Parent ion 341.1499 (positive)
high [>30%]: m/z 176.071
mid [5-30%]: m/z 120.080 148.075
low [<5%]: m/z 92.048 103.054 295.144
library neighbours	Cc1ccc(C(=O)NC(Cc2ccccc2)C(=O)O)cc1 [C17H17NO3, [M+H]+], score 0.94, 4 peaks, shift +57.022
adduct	[M+H]+
candidate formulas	C19H26ClFS (-0.5 ppm), C19H20N2O4 (+0.9 ppm), C12H25N2O7P (+7.9 ppm), C22H22ClF (+9.5 ppm); 64 CHNOPSFCl formulas within 10 ppm
formula	C19H20N2O4
fragments	176.071 C10H10NO2+; 148.075 C9H10NO+; 120.080 C8H10N+
diagnostic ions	120.080 = phenylalanine immonium
smiles	CCC(=O)Nc1cccc(C(=O)NC(Cc2ccccc2)C(=O)O)c1
instrument	Bruker timsTOF Pro 2
collision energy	stepped 20/40/60 eV
ccs	189.2
